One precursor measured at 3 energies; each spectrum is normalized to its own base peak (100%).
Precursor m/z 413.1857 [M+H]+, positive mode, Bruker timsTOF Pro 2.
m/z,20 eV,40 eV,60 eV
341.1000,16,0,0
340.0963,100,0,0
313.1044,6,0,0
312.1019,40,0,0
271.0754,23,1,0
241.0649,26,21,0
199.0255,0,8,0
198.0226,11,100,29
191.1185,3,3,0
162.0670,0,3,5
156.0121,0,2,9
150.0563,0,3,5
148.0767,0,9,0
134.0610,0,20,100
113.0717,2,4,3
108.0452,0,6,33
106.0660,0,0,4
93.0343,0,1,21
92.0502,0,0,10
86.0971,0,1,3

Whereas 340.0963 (C14H18N3O5S+) is the most intense fragment under gentle conditions, 134.0610 (C8H8NO+) prevails under harsh ones.
Question: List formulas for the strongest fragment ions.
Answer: 340.0963 C14H18N3O5S+; 312.1019 C13H18N3O4S+; 271.0754 C11H15N2O4S+; 198.0226 C8H8NO3S+; 134.0610 C8H8NO+; 108.0452 C6H6NO+
Question: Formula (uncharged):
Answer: C18H28N4O5S
Question: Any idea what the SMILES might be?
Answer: c1(NC(C)=O)ccc(S(=O)(=O)N(C)CC(=O)N(C)CC(=O)N(CC)CC)cc1
